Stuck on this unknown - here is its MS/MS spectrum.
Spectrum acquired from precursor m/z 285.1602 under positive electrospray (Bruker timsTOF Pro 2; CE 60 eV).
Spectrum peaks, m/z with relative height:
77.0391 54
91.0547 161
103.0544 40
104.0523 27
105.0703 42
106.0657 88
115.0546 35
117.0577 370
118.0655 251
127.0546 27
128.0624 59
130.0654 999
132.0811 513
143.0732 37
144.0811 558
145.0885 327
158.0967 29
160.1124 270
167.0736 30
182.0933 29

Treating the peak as [M+H]+ leaves a neutral of 285.1602 - 1.0073 = 284.1529 Da.
Neutral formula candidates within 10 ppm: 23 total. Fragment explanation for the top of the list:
C10H20N8S -0.8 ppm, 90%
C17H20N2O2 +1.6 ppm, 99%
C7H18F2N8O2 +3.0 ppm, 88%
C7H21FN8OS -4.9 ppm, 87%
C10H17FN8O +7.0 ppm, 98%
C17H20N2O2 was retained as the molecular formula: +1.6 ppm, RDBE 9, best fragment agreement.
Main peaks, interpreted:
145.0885 C10H11N+, loss of C7H10NO2
144.0811 C10H10N+, loss of C7H11NO2
132.0811 C9H10N+, loss of C8H11NO2
130.0654 C9H8N+, loss of C8H13NO2
117.0577 C8H7N+, loss of C9H14NO2
Bond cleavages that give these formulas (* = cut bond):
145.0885 *N1CC(C)(C)c2ccccc21
144.0811 *N1CC(C)(C)c2ccccc21
Note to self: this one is CC1(C)CN(Cc2noc3c2COCC3)c2ccccc21, C17H20N2O2.
